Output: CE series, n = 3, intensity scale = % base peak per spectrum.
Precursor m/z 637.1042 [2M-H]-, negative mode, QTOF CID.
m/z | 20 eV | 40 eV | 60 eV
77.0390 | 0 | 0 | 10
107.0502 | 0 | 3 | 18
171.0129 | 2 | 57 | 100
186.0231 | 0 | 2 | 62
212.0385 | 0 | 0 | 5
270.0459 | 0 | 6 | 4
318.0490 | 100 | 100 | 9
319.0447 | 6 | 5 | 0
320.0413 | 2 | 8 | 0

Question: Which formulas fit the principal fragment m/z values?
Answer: 186.0231 C7H8NO3S-, 171.0129 C7H7O3S-, 107.0502 C7H7O-, 77.0390 C6H5-
Question: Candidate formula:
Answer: C12H17NO5S2
Question: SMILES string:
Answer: COc1ccccc1S(=O)(=O)NC(CCSC)C(=O)O
